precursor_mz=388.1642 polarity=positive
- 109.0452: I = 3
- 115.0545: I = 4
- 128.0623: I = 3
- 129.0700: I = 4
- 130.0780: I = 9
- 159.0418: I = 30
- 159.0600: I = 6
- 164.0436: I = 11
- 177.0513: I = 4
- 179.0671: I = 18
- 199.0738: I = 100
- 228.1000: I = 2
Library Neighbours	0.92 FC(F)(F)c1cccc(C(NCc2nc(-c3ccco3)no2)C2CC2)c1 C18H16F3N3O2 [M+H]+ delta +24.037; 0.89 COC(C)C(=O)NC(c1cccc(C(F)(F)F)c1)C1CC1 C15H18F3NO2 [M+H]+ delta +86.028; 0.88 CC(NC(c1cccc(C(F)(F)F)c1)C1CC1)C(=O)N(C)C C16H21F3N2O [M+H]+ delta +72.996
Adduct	[M+H]+
Neutral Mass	387.1558
Formula	C21H20F3N3O
Fragments	199.0738 C11H10F3+, 179.0671 C11H9F2+, 177.0513 C11H7F2+, 159.0600 C11H8F+, 159.0418 C8H6F3+
Smiles	FC(F)(F)c1cccc(C(NCc2nc(Cc3ccccc3)no2)C2CC2)c1
Instrument	Bruker timsTOF Pro 2
Collision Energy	20/40/60 eV combined
Ccs	188.6
